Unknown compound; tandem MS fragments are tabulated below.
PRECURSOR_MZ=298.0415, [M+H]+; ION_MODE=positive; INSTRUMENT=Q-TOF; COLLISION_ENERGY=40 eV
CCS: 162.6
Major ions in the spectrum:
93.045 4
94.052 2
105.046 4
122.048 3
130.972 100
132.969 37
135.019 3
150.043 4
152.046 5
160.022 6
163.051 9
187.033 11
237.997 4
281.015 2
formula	C12H12ClN3O2S
smiles	COc1ncc(NCc2ccc(Cl)s2)cc1C(N)=O
name	5-{[(5-chlorothiophen-2-yl)methyl]amino}-2-methoxypyridine-3-carboxamide
